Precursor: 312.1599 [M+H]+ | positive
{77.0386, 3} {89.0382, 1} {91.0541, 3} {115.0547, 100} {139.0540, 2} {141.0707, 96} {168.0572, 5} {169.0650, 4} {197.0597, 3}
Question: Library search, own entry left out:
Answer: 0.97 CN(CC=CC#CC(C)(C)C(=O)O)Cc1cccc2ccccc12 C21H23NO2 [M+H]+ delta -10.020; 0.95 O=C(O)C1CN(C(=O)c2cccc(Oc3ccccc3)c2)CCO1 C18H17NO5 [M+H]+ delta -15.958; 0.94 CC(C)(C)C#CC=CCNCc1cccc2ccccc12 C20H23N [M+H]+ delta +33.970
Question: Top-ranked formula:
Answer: C19H21NO3
Question: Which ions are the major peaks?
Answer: 169.0650 C12H9O+, 168.0572 C12H8O+, 141.0707 C11H9+, 77.0386 C6H5+
Question: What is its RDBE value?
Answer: 10
Question: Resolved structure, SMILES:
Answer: CC1CN(C(=O)c2cccc(Oc3ccccc3)c2)CC1CO
Question: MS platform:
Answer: Bruker timsTOF Pro 2
Question: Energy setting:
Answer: 60 eV
Question: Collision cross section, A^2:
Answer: 177.2
